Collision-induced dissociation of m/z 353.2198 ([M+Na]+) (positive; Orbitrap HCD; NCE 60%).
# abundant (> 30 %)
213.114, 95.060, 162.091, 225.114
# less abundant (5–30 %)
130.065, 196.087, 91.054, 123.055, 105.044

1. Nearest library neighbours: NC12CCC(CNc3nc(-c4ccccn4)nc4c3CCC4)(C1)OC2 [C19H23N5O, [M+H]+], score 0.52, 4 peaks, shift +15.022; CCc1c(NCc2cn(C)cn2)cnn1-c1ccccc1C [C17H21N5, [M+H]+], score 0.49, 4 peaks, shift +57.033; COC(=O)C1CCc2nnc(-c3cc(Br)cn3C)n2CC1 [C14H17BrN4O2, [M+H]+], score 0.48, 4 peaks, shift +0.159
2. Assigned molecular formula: C20H30N2O2
3. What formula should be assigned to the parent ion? C20H30N2NaO2+
4. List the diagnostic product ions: 91.054 = benzyl/tropylium
5. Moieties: amide; benzene ring; pyrrolidine
6. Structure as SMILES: CC(C)(C)CC(=O)NCC(=O)N1CCCC1CCc1ccccc1
